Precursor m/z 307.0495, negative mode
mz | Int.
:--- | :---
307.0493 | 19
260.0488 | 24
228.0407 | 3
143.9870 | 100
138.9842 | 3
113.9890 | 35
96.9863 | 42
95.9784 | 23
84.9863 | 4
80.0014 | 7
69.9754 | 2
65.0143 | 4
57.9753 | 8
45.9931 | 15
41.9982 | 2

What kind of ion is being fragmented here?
[M-H]-
State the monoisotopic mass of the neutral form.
308.0579
Possible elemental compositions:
C11H17Cl2F3O2 (+3.3 ppm), C12H12N4O4S (-3.7 ppm), C8H14F2O10 (+4.1 ppm); 37 CHNOPSFCl formulas within 5 ppm
Write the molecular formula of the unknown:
C12H12N4O4S
What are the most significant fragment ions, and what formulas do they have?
143.9870 C3H2N3O2S-; 113.9890 C3H2N2OS-; 96.9863 C3HN2S-
Any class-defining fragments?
41.9982 = cyanate
Notes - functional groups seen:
methoxy; nitro; urea; benzene ring; thiazole
Canonical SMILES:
c1([N+](=O)[O-])cnc(NC(=O)NCc2ccc(OC)cc2)s1
Identify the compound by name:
AR-A014418
MS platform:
Orbitrap ID-X, MSn scans merged into one pseudo-MS2
Energy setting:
NCE 20/30/40/60 merged
